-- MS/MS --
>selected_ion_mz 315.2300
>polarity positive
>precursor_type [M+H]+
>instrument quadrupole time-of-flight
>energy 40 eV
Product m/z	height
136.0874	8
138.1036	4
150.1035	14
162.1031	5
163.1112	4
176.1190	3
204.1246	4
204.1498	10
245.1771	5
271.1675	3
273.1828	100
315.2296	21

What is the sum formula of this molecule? C17H26N6
Structure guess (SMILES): CC(C)c1nccc(N2CCC(c3nncn3C(C)C)CC2)n1
